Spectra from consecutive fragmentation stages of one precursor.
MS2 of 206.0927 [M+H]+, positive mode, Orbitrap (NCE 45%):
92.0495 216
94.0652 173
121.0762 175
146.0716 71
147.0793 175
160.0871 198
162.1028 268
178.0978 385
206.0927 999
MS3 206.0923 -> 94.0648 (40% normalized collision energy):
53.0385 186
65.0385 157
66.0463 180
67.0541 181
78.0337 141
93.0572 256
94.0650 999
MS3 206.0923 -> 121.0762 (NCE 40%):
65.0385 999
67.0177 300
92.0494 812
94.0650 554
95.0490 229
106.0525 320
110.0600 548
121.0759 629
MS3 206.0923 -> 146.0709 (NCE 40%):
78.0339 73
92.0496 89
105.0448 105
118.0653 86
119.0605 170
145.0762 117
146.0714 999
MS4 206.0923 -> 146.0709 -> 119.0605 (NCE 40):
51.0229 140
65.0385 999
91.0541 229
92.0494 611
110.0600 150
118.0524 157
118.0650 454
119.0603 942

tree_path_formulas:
C10H12N3O2+ -(C2H4O2)-> C8H8N3+ -(CHN)-> C7H7N2+
Formula	C10H11N3O2
Smiles	Cc1cc(C(=O)O)c2c(C)nn(C)c2n1
Name	1,3,6-trimethyl-1H-pyrazolo[3,4-b]pyridine-4-carboxylic acid
